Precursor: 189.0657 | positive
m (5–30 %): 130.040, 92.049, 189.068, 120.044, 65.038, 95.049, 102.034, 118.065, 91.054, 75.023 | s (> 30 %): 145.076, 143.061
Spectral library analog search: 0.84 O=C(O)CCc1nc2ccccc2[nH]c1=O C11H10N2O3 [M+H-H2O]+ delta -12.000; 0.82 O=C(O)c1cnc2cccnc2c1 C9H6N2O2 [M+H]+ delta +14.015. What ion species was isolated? [M+H]+. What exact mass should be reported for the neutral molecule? 188.0586. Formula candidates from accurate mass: C10H8N2O2 (-0.8 ppm), C7H12ClF3 (+2.5 ppm), C5H9ClN6 (+3.7 ppm). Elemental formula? C10H8N2O2. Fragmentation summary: 143.061 C9H7N2+. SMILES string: Cc1nc2ccccc2nc1C(=O)O. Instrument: Orbitrap ID-X. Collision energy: stepped or merged NCE 20/30/60.
